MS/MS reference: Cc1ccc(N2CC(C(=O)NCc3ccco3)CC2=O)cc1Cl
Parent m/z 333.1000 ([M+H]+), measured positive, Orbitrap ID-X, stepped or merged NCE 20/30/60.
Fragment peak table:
strong (>30%): 81.033 [C5H5O+]
medium (5-30%): 154.042 [C8H9ClN+] 53.038 [C4H5+] 265.075 [C13H14ClN2O2+] 333.100 [C17H18ClN2O3+]
weak (<5%): 180.065 [C9H10NO3+]
